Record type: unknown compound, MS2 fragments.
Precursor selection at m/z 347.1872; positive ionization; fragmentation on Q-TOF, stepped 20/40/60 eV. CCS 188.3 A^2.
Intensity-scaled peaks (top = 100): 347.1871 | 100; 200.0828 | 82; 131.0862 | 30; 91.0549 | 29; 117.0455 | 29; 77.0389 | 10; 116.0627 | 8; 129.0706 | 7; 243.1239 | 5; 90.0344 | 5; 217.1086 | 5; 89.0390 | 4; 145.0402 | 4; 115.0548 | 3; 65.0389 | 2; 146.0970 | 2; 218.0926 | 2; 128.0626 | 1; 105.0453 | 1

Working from [M+H]+: M = 347.1872 - 1.0073 = 346.1799 Da.
Candidates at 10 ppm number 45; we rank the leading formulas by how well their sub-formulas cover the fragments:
C18H23FN4O2 -1.7 ppm, 98%
C21H22N4O +1.6 ppm, 97%
C18H26N4OS -8.1 ppm, 97%
Coverage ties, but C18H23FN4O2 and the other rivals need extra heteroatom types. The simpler C21H22N4O is right (+1.6 ppm; RDBE 13).
With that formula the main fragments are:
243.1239 C13H15N4O+, loss of C8H8
217.1086 C11H13N4O+, loss of C10H10
200.0828 C11H10N3O+, loss of C10H13N
131.0862 C10H11+, loss of C11H12N4O
129.0706 C10H9+, loss of C11H14N4O
116.0627 C9H8+, loss of C12H15N4O
91.0549 C7H7+, loss of C14H16N4O; benzyl/tropylium
89.0390 C7H5+, loss of C14H18N4O
77.0389 C6H5+, loss of C15H18N4O; phenyl
Possible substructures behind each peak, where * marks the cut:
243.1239 *C(C)N(*)C(=O)c1nc(CC)n(-c2ccccc2)n1
217.1086 *N(*)C(=O)c1nc(CC)n(-c2ccccc2)n1
200.0828 *C(=O)c1nc(CC)n(-c2ccccc2)n1
131.0862 *Cc1ccccc1CC(*)C
Confirmed: CCc1nc(C(=O)N2Cc3ccccc3CC2C)nn1-c1ccccc1 (C21H22N4O).
